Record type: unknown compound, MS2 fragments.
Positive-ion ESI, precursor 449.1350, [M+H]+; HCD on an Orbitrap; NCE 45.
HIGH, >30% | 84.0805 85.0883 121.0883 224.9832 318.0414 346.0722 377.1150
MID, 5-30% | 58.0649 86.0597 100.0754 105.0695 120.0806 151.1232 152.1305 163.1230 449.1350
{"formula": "C19H23F3N2O5S", "smiles": "CC1OC2(CC3CCC(C2)N3S(=O)(=O)c2ccc(OC(F)(F)F)cc2)CN(C)C1=O"}
